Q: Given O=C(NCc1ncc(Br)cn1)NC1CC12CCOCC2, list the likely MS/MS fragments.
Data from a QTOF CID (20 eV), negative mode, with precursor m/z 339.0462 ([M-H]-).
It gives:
Ion m/z,height
185.9661,100
339.0497,42
78.9194,24
259.1213,8
106.0473,5
106.0425,4
